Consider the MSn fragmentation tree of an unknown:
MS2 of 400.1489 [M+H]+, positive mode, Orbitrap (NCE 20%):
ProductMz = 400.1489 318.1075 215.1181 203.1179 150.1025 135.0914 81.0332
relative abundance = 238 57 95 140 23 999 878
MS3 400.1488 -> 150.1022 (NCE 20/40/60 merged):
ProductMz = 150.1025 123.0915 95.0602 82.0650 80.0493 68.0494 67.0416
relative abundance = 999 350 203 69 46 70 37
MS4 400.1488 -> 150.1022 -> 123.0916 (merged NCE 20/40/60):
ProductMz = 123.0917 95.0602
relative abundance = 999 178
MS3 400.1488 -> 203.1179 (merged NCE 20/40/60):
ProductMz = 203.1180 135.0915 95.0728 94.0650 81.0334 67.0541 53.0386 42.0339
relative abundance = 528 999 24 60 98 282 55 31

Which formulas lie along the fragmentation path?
C21H23FN3O2S+ -(C13H11FO2S)-> C8H12N3+ -(CHN)-> C7H11N2+
formula: C21H22FN3O2S
smiles: Cn1nc(CN(Cc2ccco2)C(=O)CSc2ccc(F)cc2)c2c1CCC2
